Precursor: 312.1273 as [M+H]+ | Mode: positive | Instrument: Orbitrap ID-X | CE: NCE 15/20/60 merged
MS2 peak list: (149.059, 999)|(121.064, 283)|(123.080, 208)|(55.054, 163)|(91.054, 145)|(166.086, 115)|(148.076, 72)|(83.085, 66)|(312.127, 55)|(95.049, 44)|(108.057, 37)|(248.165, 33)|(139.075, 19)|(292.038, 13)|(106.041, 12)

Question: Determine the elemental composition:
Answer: C15H21NO4S
Question: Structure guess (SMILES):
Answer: c1cc(C(=O)NS(=O)(=O)C2CCCCC2)c(C)cc1OC
